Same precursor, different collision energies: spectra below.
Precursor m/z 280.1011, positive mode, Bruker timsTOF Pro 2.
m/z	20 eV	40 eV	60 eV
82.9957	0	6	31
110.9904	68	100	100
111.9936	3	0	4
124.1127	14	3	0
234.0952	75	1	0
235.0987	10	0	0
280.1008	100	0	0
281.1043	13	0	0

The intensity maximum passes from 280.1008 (C14H18NO3S+) at low energy to 110.9904 (C5H3OS+) at high energy.
Adduct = [M+H]+
Fragments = 234.0952 C13H16NOS+, 124.1127 C8H14N+, 110.9904 C5H3OS+, 82.9957 C4H3S+
Formula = C14H17NO3S
Smiles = O=C(c1ccsc1)N1CC2CCCCC2(C(=O)O)C1
